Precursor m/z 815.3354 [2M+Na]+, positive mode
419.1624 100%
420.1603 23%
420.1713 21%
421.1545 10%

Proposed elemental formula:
C19H28N2O5S
Instrument:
Bruker timsTOF Pro 2
Collision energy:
60 eV
CCS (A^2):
273.1
